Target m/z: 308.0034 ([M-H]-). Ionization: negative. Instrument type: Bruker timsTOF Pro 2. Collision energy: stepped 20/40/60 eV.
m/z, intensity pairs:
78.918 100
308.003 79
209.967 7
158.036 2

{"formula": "C12H12BrN3O2", "smiles": "O=C(Nc1ncc2[nH]ccc2c1Br)C1CCCO1"}
